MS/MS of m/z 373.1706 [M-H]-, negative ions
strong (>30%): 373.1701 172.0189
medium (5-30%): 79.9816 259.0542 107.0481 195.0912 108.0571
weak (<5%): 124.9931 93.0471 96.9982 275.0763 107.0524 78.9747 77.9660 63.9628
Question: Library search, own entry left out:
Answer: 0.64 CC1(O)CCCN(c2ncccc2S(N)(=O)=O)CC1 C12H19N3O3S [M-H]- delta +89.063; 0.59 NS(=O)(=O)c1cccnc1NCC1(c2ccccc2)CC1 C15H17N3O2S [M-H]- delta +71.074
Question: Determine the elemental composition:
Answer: C19H26N4O2S
Question: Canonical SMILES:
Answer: O=S(N)(=O)c1cccnc1NCc1ccccc1CN1CCCCC1C
Question: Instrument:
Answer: Bruker timsTOF Pro 2
Question: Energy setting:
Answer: 40 eV
Question: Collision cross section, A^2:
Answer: 191.2
